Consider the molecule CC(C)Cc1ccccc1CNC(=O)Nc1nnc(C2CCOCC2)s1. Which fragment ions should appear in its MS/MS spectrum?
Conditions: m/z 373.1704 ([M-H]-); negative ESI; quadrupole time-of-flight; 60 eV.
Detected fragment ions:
Major [30-100%]:
72.9855, 184.0550 [C7H10N3OS-]
Moderate [5-30%]:
93.0452
CCS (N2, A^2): 211.7
